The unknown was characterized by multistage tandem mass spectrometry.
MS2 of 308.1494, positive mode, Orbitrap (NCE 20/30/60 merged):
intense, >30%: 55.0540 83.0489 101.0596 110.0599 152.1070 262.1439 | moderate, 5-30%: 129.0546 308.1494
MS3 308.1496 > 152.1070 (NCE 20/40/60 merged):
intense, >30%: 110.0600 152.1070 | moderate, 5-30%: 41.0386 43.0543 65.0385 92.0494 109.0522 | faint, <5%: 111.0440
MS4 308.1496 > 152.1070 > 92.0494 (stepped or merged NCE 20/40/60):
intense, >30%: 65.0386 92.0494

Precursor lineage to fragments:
C16H22NO5+ -(C7H8O4)-> C9H14NO+ -(C3H8O)-> C6H6N+
ADDUCT: [M+H]+
FORMULA: C16H21NO5
SMILES: CCCOc1ccccc1NC(=O)C1CC(C)C(C(=O)O)O1
NAME: rac-(2R,3R,5R)-3-methyl-5-[(2-propoxyphenyl)carbamoyl]oxolane-2-carboxylic acid
